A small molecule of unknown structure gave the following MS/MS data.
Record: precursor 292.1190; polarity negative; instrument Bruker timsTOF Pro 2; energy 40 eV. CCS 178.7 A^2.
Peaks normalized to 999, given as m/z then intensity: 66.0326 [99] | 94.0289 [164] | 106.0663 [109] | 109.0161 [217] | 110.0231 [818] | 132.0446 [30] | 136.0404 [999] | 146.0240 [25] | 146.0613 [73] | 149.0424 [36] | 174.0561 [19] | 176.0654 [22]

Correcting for [M-H]-, the parent compound comes out at 292.1190 + 1.0073 = 293.1263 Da.
Of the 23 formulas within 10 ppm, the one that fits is C15H19NO5 (-0.2 ppm, RDBE 7).
Assign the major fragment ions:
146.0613 C9H8NO-, loss of C6H10O4
136.0404 C7H6NO2-, loss of C8H12O3
110.0231 C5H4NO2-, loss of C10H14O3
106.0663 C7H8N-, loss of C8H10O5
94.0289 C5H4NO-, loss of C10H14O4
Matched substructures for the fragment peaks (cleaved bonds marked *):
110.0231 *NC(=O)c1ccc(*)o1
106.0663 *NC1CC(*)C12CCC2
Conclusion: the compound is CCOC1CC(NC(=O)c2ccc(C(=O)O)o2)C12CCC2, formula C15H19NO5.
